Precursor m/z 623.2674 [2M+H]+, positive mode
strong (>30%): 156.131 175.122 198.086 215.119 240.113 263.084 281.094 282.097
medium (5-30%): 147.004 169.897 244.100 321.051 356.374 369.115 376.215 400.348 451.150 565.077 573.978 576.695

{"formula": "C14H21N3O3S", "smiles": "CNS(=O)(=O)CC(=O)N1CC(CN)C(c2ccccc2)C1", "name": "2-[(3R,4R)-3-(aminomethyl)-4-phenylpyrrolidin-1-yl]-N-methyl-2-oxoethane-1-sulfonamide", "instrument": "Bruker timsTOF Pro 2", "collision_energy": "60 eV", "ccs": "236.6"}
